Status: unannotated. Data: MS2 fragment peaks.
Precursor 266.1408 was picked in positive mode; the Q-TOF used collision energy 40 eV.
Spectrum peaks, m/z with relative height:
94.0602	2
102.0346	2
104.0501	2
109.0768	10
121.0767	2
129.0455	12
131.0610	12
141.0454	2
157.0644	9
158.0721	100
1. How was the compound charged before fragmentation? [M+H]+
2. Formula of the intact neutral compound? C15H15N5
3. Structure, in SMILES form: Cn1cnc2c1CCN(c1ncnc3ccccc13)C2
